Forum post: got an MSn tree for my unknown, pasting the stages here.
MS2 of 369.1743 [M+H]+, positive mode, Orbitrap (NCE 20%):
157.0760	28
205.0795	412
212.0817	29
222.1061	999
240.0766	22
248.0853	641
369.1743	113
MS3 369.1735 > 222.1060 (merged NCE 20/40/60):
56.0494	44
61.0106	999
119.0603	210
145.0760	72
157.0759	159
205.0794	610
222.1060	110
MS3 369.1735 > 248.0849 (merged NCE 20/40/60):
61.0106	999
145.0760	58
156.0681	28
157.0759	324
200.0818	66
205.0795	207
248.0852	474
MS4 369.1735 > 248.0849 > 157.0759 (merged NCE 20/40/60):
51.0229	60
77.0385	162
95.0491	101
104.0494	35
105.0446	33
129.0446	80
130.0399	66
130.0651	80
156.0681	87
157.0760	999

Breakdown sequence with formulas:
C20H25N4OS+ -(C9H9NO)-> C11H16N3S+
C20H25N4OS+ -(C8H11N)-> C12H14N3OS+ -(C2H5NOS)-> C10H9N2+
{"formula": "C20H24N4OS", "smiles": "c1(CCNC(=O)NC(CCSC)c2nc3ccccc3[nH]2)ccccc1"}
